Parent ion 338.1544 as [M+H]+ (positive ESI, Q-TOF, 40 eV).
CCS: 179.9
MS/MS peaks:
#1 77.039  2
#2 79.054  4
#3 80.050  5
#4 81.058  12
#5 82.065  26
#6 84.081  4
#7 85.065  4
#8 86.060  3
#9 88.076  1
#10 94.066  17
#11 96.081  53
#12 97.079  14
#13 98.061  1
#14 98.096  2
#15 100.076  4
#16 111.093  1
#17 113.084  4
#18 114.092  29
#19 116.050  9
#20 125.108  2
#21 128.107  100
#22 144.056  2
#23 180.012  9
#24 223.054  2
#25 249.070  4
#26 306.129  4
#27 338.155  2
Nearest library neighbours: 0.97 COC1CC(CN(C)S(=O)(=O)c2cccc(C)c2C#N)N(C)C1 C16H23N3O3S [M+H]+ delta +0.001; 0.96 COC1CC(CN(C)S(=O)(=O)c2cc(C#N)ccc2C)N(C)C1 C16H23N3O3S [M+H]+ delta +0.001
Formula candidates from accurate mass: C9H23N9OS2 (+1.3 ppm), C16H23N3O3S (+3.3 ppm), C13H27N3O3S2 (-6.7 ppm), C16H26ClF2NS (+8.5 ppm); 46 CHNOPSFCl formulas within 10 ppm
Assigned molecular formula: C16H23N3O3S
Product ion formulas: 128.107 C7H14NO+, 114.092 C6H12NO+, 96.081 C6H10N+, 94.066 C6H8N+, 82.065 C5H8N+
Structure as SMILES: COC1CC(CN(C)S(=O)(=O)c2ccc(C#N)c(C)c2)N(C)C1
